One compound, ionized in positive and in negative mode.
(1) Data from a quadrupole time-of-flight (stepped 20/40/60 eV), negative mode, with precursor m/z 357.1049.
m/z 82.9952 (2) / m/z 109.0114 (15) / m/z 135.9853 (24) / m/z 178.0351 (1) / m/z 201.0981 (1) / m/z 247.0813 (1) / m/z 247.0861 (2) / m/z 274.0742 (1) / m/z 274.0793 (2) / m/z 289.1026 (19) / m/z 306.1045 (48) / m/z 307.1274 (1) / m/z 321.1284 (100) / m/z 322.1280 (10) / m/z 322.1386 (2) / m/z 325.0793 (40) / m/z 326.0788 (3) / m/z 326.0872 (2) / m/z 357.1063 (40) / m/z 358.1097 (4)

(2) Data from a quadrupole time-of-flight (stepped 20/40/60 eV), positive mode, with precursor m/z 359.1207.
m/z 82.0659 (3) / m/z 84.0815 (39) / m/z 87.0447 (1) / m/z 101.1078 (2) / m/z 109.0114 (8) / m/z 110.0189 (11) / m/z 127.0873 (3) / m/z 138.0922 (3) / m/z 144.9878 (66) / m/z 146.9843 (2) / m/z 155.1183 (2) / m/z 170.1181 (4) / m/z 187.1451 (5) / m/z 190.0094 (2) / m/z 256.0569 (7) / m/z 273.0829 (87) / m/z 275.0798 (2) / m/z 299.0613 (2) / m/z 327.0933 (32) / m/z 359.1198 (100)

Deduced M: 358.1122 from 357.1049 as [M-H]-, 358.1134 from 359.1207 as [M+H]+.
Question: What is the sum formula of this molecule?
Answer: C16H23ClN2O3S
Question: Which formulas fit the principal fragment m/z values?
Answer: from the [M+H]+ precursor, 327.0933 C15H20ClN2O2S+; 273.0829 C12H18ClN2OS+; 144.9878 C6H6ClS+; 110.0189 C6H6S+; 84.0815 C5H10N+
Question: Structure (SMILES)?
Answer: COCCC(=O)N1CCC(NC(=O)C(C)c2ccc(Cl)s2)CC1
